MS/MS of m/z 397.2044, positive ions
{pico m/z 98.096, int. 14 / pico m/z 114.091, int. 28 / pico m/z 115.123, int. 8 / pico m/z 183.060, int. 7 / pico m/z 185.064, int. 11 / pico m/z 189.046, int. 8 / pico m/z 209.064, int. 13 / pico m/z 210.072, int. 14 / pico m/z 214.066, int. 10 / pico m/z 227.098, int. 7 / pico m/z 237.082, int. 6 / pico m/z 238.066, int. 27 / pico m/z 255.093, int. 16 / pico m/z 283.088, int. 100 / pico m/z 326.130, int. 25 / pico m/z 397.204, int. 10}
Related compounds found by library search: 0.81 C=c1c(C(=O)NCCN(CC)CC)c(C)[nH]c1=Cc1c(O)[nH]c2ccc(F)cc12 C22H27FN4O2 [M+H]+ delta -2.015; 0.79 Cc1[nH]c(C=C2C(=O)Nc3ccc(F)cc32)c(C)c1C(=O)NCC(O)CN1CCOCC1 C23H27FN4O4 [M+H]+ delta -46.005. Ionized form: [M+H]+. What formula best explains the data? C22H25FN4O2. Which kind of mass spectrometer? Orbitrap ID-X, MSn scans merged into one pseudo-MS2. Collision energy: NCE 20/30/40/60 merged.
